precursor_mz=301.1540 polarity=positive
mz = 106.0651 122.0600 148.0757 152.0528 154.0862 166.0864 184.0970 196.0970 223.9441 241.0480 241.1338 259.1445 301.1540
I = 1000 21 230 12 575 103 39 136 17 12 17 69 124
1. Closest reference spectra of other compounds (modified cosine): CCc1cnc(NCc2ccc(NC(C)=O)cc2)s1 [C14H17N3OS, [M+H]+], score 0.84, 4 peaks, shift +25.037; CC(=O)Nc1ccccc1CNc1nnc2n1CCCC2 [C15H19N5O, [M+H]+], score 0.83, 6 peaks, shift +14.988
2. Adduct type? [M+H]+
3. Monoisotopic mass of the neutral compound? 300.1474
4. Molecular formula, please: C17H20N2O3
5. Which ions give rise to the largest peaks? 154.0862 C8H12NO2+, 148.0757 C9H10NO+, 106.0651 C7H8N+
6. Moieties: amide; imide; benzene ring
7. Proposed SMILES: CC(=O)N(CN1C(=O)C2CCCCC2C1=O)c1ccccc1
8. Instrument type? Orbitrap ID-X
9. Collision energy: NCE 20%
